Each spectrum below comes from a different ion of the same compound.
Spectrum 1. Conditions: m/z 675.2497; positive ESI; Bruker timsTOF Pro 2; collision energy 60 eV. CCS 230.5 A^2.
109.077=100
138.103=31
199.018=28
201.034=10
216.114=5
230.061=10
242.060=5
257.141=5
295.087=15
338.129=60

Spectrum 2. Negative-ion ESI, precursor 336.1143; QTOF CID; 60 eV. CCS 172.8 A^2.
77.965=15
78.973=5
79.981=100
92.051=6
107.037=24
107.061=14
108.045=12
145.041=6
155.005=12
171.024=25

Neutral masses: 337.1212 from 675.2497 as [2M+H]+, 337.1216 from 336.1143 as [M-H]-.
1. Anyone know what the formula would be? C14H19N5O3S
2. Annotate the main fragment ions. from the [2M+H]+ precursor, 257.141 C14H17N4O+, 138.103 C7H12N3+, 109.077 C6H9N2+
3. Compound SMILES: Cc1ncc(S(N)(=O)=O)cc1C(=O)N(C)Cc1cnn(C)c1C
